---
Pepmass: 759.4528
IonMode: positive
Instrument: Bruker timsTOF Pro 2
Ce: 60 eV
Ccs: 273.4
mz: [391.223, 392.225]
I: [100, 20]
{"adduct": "[2M+Na]+", "formula": "C20H28N6O"}
